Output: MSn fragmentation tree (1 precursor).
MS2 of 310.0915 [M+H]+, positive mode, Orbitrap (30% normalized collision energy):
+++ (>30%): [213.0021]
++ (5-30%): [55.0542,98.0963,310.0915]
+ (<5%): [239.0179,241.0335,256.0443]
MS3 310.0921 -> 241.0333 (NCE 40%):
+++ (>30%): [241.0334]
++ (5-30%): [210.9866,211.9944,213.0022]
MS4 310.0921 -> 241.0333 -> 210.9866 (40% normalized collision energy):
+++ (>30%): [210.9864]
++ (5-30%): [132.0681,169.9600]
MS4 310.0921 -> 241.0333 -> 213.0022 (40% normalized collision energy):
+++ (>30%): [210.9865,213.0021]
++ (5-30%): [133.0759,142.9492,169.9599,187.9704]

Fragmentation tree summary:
C14H21BrN3+ -(C4H7N)-> C10H14BrN2+ -(C2H6)-> C8H8BrN2+
C14H21BrN3+ -(C4H7N)-> C10H14BrN2+ -(C2H4)-> C8H10BrN2+
1. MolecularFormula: C14H20BrN3
2. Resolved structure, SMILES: C1CC1CN1CCN(c2ccc(Br)c(C)n2)CC1
